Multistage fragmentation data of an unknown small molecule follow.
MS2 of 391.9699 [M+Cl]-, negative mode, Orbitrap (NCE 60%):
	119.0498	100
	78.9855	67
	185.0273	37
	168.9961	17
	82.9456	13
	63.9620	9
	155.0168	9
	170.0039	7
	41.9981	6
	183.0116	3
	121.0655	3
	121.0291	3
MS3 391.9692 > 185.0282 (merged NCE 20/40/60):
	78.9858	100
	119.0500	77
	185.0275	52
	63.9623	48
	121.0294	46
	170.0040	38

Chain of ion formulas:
C12H14Cl3FNO4S- -(C4H5Cl3FNO)-> C8H9O3S-
Question: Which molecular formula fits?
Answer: C12H14Cl2FNO4S
Question: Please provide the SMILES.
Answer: CS(=O)(=O)c1ccc(C(O)C(CF)NC(=O)C(Cl)Cl)cc1
Question: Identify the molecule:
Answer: Florfenicol
